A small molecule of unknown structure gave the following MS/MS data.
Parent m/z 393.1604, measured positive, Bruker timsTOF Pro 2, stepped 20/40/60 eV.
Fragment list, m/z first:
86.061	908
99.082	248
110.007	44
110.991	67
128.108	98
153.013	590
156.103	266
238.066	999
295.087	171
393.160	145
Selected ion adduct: [M+H]+. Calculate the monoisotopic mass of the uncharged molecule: 392.1518. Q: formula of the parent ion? C18H25N4O4S+. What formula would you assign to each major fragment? 295.087 C12H15N4O3S+, 156.103 C8H14NO2+, 153.013 C6H5N2OS+, 99.082 C6H11O+, 86.061 C4H8NO+. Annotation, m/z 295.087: C12H15N4O3S+. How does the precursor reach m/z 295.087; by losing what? C6H10O. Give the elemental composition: C18H24N4O4S. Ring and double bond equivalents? 9. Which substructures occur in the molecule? amide, morpholine, thiophene. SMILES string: CC(C)(C)CC(=O)NCC(=O)N1CCOCC1c1nnc(-c2cccs2)o1.
